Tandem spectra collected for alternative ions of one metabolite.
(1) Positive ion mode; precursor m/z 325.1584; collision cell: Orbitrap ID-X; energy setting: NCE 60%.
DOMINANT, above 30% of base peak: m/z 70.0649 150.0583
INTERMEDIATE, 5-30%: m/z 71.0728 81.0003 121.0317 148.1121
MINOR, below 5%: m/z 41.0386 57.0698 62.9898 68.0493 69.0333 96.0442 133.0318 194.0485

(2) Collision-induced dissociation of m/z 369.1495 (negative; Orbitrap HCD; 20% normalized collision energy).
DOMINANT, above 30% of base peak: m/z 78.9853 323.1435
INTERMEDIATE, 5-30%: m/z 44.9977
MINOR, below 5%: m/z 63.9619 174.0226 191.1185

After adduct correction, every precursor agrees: 324.1511 from 325.1584 as [M+H]+, 324.1513 from 369.1495 as [M+HCOO]-.
1. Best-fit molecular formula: C16H24N2O3S
2. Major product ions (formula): from the [M+HCOO]- precursor, 323.1435 C16H23N2O3S-; 78.9853 CH3O2S-
3. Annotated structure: CC(C)(C)c1ccc(NC(=O)N2CCC(S(C)(=O)=O)C2)cc1
